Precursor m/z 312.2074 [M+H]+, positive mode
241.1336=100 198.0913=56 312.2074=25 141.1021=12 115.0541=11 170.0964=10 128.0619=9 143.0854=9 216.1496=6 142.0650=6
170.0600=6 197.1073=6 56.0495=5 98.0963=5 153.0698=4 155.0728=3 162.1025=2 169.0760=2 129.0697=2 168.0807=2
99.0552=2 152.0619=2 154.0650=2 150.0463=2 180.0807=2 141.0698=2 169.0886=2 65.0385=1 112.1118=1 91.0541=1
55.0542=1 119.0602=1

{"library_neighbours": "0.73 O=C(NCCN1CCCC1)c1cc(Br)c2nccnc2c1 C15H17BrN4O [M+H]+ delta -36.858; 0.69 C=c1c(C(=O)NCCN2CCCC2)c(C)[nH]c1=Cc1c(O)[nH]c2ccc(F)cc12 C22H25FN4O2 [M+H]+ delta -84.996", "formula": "C19H25N3O", "precursor_ion": "C19H26N3O+", "fragments": "241.1336 C15H17N2O+; 216.1496 C13H18N3+; 198.0913 C13H12NO+; 197.1073 C13H13N2+; 170.0964 C12H12N+; 170.0600 C11H8NO+; 142.0650 C10H8N+; 141.1021 C7H13N2O+", "groups": "amide, tertiary amine, benzene ring, pyrrolidine", "name": "1-ETHYL-4-PHENYL-N-[2-(PYRROLIDIN-1-YL)ETHYL]-1H-PYRROLE-2-CARBOXAMIDE", "smiles": "C(=O)(NCCN1CCCC1)c1cc(-c2ccccc2)cn1CC", "instrument": "Orbitrap ID-X, MSn scans merged into one pseudo-MS2", "collision_energy": "NCE 20/30/40/60 merged"}
